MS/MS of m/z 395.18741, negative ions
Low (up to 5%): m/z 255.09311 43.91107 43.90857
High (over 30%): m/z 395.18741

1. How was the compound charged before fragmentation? [M-H]-
2. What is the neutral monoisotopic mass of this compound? 396.1962
3. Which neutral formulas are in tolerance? C15H22F2N10O (+0.2 ppm), C25H32S2 (+0.4 ppm), C19H29ClF4N2 (-2.2 ppm), C12H23F3N10O2 (-2.7 ppm), C22H25FN4O2 (-3.7 ppm); 39 CHNOPSFCl formulas within 5 ppm
4. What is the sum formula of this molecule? C22H25FN4O2
5. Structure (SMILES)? Cc1[nH]c(C=C2C(=O)Nc3ccc(F)cc32)c(C)c1C(=O)NCCN1CCCC1
6. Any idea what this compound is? Toceranib
7. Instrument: Orbitrap ID-X
8. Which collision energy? 20% (normalized)
